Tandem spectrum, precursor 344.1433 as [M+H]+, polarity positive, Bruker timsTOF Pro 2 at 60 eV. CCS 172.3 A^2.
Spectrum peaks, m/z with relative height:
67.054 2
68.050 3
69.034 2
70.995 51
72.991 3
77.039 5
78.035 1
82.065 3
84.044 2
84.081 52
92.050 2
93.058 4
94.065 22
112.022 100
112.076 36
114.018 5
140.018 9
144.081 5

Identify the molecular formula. C18H21N3O2S. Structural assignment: c1(NC(=O)C2CCN(C(=O)Cc3csc(C)n3)CC2)ccccc1. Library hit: 1-[2-(2-methyl-1,3-thiazol-4-yl)acetyl]-N-phenylpiperidine-4-carboxamide.
